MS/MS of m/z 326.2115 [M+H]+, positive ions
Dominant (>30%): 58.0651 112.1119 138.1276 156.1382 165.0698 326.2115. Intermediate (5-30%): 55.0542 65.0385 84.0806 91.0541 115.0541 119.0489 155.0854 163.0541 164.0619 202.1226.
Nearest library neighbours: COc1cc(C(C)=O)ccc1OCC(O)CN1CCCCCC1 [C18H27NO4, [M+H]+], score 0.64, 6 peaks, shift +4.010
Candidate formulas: C21H27NO2 (+0.1 ppm), C12H29FN5O2P (-0.2 ppm), C16H30F3NS (-2.7 ppm), C16H28ClN5 (+2.8 ppm), C18H28FNO3 (-3.4 ppm); 12 CHNOPSFCl formulas within 5 ppm
Neutral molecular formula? C21H27NO2
Which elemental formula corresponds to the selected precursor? C21H28NO2+
Degrees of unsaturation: 9
Propose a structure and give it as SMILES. OC(COc1ccccc1-c1ccccc1)CN1CCCCCC1
Instrument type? Orbitrap ID-X, MSn scans merged into one pseudo-MS2
CE: NCE 20/40/45/60 merged
